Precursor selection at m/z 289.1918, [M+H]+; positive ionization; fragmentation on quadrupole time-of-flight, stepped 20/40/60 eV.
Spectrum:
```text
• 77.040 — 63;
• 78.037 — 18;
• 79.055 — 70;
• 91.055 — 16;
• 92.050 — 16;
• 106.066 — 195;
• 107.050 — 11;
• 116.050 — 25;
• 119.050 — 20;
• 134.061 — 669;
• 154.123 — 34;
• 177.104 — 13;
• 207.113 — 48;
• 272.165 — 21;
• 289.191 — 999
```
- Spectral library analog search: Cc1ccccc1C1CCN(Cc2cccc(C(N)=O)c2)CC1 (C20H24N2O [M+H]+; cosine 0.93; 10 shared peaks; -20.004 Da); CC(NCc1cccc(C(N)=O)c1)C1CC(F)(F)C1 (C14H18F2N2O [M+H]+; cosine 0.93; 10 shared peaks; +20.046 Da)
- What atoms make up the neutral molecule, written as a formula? C17H24N2O2
- Hallmark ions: 77.040 = phenyl
- Title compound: 3-[(6-cyclobutyl-1,4-oxazepan-4-yl)methyl]benzamide
- Propose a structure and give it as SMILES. NC(=O)c1cccc(CN2CCOCC(C3CCC3)C2)c1
